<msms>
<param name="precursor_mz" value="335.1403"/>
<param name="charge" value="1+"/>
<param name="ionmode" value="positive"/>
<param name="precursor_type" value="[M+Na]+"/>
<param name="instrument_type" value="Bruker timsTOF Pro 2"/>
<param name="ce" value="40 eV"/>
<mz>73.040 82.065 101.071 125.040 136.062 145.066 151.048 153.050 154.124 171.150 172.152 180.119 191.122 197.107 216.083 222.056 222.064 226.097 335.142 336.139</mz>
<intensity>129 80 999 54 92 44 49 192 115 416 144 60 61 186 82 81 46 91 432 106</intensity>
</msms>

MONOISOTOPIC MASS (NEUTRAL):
312.1508
Ion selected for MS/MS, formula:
C15H24N2NaO3S+
Which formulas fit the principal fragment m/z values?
171.150 C9H19N2O+; 154.124 C9H16NO+; 136.062 C5H9N2NaO+; 101.071 C4H9N2O+; 73.040 C2H5N2O+
Any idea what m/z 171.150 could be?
C9H19N2O+
Single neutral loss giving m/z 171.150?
C6H5NaO2S
Best-fit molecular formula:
C15H24N2O3S
Sum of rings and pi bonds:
5
Contained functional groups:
urea; benzene ring
Output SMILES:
CC(NC(=O)NCCCS(=O)(=O)c1ccccc1)C(C)C
